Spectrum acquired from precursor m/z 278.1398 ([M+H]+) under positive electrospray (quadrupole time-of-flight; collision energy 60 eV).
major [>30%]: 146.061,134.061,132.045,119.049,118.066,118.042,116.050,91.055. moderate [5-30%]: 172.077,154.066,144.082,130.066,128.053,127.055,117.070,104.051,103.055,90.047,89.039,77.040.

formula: C15H19NO4
smiles: CC(C)OC(=O)C(C)(O)CN1Cc2ccccc2C1=O
